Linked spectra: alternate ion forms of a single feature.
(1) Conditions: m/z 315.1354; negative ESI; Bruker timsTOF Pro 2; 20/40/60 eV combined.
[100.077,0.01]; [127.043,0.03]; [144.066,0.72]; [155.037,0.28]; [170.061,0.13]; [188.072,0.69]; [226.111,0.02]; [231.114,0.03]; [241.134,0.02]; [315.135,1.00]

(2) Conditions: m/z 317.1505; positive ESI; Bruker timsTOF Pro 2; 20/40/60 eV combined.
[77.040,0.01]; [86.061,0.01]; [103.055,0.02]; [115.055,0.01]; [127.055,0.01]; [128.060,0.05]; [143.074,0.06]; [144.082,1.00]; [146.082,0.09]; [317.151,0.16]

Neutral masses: 316.1427 from 315.1354 as [M-H]-; 316.1432 from 317.1505 as [M+H]+.
- Assigned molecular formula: C17H20N2O4
- Formula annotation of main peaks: from the [M+H]+ precursor, 146.082 C6H12NO3+, 144.082 C10H10N+, 143.074 C10H9N+
- Inferred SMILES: Cn1cc(CC(=O)N2CCOC(CC(=O)O)C2)c2ccccc21
